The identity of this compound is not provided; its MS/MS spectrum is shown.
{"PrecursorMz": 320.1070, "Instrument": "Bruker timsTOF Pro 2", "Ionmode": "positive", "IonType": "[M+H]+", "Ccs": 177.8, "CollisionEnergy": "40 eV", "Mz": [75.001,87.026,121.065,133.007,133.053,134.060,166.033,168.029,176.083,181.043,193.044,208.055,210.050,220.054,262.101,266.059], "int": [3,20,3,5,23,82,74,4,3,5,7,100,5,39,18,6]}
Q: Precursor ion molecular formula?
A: C15H18N3O3S+
Q: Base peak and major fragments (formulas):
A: 266.059 C11H12N3O3S+; 262.101 C13H16N3OS+; 220.054 C10H10N3OS+; 208.055 C9H10N3OS+; 193.044 C9H9N2OS+
Q: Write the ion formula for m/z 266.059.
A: C11H12N3O3S+
Q: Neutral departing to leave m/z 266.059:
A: C4H6
Q: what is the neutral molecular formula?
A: C15H17N3O3S
Q: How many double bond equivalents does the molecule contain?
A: 9
Q: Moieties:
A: amide; methoxy; benzene ring
Q: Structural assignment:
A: COc1ccc(-c2nsc(NC(=O)COCC3CC3)n2)cc1
Q: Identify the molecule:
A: 2-(cyclopropylmethoxy)-N-[3-(4-methoxyphenyl)-1,2,4-thiadiazol-5-yl]acetamide
